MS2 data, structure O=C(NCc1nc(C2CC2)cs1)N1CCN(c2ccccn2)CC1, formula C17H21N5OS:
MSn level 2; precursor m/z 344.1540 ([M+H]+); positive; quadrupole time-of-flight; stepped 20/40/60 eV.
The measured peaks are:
78.0338;7 C5H4N+ | 94.0655;6 | 97.0111;28 | 98.0189;18 | 111.0264;10 | 121.0764;48 C7H9N2+ | 138.0379;100 C7H8NS+ | 147.0925;7 C9H11N2+ | 164.1190;84 C9H14N3+ | 181.0438;86 C8H9N2OS+ | 190.0976;7 C10H12N3O+ | 344.1546;9 C17H22N5OS+
Ion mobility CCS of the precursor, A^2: 178.5
